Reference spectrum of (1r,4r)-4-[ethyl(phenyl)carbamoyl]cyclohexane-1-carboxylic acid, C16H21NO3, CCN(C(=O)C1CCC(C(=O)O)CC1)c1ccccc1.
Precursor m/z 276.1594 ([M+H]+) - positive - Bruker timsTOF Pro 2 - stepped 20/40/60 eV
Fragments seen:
276.1599	100
81.0702	40
122.0966	24
79.0546	11
120.0811	7
94.0653	5
77.0391	5
93.0576	5
109.0650	4
Ion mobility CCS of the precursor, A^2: 166.1
